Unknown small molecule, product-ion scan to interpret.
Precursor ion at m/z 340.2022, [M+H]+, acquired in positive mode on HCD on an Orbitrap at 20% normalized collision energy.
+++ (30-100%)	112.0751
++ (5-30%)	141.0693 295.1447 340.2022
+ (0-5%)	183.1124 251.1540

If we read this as [M+H]+, the neutral should be 340.2022 - 1.0073 = 339.1949 Da.
Candidates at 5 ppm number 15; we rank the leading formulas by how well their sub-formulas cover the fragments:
C20H25N3O2 +0.7 ppm, 100%
C10H23F2N9O2 +1.9 ppm, 100%
C10H26FN9OS -4.7 ppm, 98%
Tied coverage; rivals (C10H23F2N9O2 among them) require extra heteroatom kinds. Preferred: C20H25N3O2, +0.7 ppm, RDBE 10.
Interpretation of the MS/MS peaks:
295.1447 C18H19N2O2+, loss of dimethylamine or ethylamine (C2H7N)
183.1124 C9H15N2O2+, loss of C11H11N
141.0693 C11H9+, loss of C9H17N3O2
112.0751 C6H10NO+, loss of C14H16N2O
Portions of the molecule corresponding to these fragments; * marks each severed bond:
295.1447 *C(=O)N1CCC(C(=O)NCc2cccc3ccccc23)CC1
183.1124 *C(=O)C1CCN(C(=O)N(C)C)CC1
141.0693 *Cc1cccc2ccccc12
So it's c1cccc2cccc(CNC(=O)C3CCN(C(=O)N(C)C)CC3)c12, which fits C20H25N3O2.
